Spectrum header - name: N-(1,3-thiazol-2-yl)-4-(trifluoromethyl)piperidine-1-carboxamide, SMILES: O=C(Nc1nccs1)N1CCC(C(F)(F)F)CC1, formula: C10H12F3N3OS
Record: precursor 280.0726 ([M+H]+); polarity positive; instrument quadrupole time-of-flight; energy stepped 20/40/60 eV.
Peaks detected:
[77.021:7] = C3H3F2+
[77.039:7]
[97.046:30]
[99.986:3]
[117.052:17] = C6H7F2+
[118.047:17] = C5H6F2N+
[126.997:100] = C4H3N2OS+
[137.058:4] = C6H8F3+
[138.053:9] = C5H7F3N+
[154.085:56] = C6H11F3N+
[180.064:40] = C7H9F3NO+
[280.073:55] = C10H13F3N3OS+
